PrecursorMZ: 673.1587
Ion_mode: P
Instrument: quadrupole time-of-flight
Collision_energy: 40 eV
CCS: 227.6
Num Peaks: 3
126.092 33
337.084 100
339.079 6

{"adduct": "[2M+H]+", "formula": "C13H15F3N2O3S", "smiles": "CC(CN1CCCC1=O)NS(=O)(=O)c1cc(F)c(F)cc1F", "name": "2,4,5-trifluoro-N-[1-(2-oxopyrrolidin-1-yl)propan-2-yl]benzene-1-sulfonamide"}
